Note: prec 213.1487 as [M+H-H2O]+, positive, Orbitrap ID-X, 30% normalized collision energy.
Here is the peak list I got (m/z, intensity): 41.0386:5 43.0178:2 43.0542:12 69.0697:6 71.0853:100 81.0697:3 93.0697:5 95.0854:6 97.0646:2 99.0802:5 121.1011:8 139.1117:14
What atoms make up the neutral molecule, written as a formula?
C12H22O4
Give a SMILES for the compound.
CCC(O)C(C)C1CCC(C(C)C(=O)O)O1
